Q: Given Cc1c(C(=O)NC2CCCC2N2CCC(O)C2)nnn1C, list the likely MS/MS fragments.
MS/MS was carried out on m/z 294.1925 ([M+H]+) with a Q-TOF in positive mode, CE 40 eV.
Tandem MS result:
mz:
68.050 84.082 96.045 111.057 113.072 124.051 134.098 141.078 151.124 154.123 179.119 207.125
norm. int.:
0.051 0.064 0.339 0.099 0.116 1.000 0.053 0.208 0.156 0.226 0.062 0.407
ion:
[C4H6N+] [C5H10N+] [C5H6NO+] - - [C5H6N3O+] [C9H12N+] [C5H9N4O+] [C9H15N2+] [C9H16NO+] [C10H15N2O+] [C10H15N4O+]
